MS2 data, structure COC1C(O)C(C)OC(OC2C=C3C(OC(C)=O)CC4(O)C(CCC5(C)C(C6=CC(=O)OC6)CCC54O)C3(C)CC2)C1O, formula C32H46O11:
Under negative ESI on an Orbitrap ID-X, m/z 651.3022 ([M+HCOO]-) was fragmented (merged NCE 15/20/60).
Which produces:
- S [30-100%]: 81.034 [C5H5O-]; 83.050 [C5H7O-]; 85.029 [C4H5O2-]; 99.045 [C5H7O2-]; 109.029 [C6H5O2-]; 127.040 [C6H7O3-]; 563.285 [C30H43O10-]
- M [5-30%]: 71.013 [C3H3O2-]
